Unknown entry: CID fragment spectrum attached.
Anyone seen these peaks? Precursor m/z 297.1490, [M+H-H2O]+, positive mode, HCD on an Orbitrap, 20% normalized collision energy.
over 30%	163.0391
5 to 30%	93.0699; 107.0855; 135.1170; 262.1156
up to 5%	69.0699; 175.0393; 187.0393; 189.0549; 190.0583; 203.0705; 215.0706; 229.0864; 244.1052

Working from [M+H-H2O]+: M = 297.1490 + 17.0033 = 314.1523 Da.
Of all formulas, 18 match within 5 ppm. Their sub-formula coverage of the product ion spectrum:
C14H25F3O2S -1.4 ppm, 86%
C19H22O4 +1.5 ppm, 92%
C17H24F2OS +2.2 ppm, 92%
Result: C19H22O4 (+1.5 ppm, RDBE 9). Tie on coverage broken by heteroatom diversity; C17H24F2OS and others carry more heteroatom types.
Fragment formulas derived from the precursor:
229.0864 C14H13O3+, loss of isoprene (C5H8)
163.0391 C9H7O3+, loss of C10H14
135.1170 C10H15+, loss of C9H6O3
107.0855 C8H11+, loss of C11H10O3
93.0699 C7H9+, loss of C12H12O3
The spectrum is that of Anisocoumarin h, C19H22O4, SMILES CC(C)=CC(O)CC(C)=CCOc1ccc2ccc(=O)oc2c1.
NP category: Shikimates and Phenylpropanoids; Coumarins; Simple coumarins
Which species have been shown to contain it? Zanthoxylum schinifolium, Baccharis darwinii, among others
